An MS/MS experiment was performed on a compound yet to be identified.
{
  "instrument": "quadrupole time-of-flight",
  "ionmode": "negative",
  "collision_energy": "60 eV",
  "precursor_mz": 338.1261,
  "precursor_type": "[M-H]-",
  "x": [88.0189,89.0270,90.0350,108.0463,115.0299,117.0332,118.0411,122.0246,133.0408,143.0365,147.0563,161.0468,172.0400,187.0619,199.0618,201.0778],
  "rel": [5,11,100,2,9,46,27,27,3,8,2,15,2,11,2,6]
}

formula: C17H17N5O3
smiles: COc1ccc(C2OCCC2NC(=O)c2ccc3[nH]nnc3c2)cn1
name: N-[(2R,3S)-2-(6-methoxypyridin-3-yl)oxolan-3-yl]-1H-1,2,3-benzotriazole-5-carboxamide
